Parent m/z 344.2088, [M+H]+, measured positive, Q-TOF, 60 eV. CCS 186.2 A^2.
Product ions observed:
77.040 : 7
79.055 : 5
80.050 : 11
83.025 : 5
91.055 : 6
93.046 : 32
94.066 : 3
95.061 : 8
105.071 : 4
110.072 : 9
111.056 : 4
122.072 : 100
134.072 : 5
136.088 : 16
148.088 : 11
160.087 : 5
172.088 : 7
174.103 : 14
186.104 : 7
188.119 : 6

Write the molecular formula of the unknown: C18H25N5O2. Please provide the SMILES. Cc1ccnc(N2CCC(C3OCCCC3c3nc(C)no3)CC2)n1.
